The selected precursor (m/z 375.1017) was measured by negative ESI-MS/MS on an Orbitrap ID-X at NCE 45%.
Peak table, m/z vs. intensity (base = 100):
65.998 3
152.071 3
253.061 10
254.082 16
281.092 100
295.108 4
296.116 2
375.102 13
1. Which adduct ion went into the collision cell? [M-H]-
2. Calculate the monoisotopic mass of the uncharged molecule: 376.1093
3. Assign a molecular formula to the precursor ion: C18H19N2O5S-
4. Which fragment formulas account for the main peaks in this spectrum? 152.071 C8H10NO2-
5. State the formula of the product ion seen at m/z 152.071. C8H10NO2-
6. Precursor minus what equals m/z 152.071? C10H9NO3S
7. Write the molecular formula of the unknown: C18H20N2O5S
8. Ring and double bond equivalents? 10
9. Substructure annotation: lactam; methoxy; aniline nitrogen; sulfonamide; benzene ring
10. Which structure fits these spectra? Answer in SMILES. C1(=O)CCCc2cc(S(=O)(=O)Nc3cc(OC)cc(OC)c3)ccc2N1
